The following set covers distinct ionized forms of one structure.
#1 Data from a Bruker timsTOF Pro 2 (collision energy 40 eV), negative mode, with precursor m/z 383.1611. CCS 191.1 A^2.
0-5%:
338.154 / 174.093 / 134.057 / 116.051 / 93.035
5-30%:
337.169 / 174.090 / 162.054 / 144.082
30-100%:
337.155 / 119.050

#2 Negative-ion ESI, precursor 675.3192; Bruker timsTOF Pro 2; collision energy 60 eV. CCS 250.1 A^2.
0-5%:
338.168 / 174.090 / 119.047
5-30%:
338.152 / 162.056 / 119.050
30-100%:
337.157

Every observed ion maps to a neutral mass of 338.1629 from 383.1611 as [M+HCOO]-; 338.1632 from 675.3192 as [2M-H]-.
Question: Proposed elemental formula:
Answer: C20H22N2O3
Question: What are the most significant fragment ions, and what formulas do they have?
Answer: from the [2M-H]- precursor, 337.157 C20H21N2O3-; 162.056 C9H8NO2-; 119.050 C8H7O-
Question: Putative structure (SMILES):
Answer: CC(NC(=O)N1CCC2(C1)OCc1ccccc12)c1cccc(O)c1
